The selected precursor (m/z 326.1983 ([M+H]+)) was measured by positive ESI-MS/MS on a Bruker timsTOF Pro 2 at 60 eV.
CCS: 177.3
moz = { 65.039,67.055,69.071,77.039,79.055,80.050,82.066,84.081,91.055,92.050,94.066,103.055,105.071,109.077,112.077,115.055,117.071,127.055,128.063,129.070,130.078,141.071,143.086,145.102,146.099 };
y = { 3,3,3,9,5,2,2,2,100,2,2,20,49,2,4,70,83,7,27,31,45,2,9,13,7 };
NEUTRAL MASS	325.1903
DIAGNOSTIC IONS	77.039 = phenyl
FORMULA	C18H23N5O
SMILES	CC1(c2ccccc2)CCCN1C(=O)C1CCc2nnnn2CC1
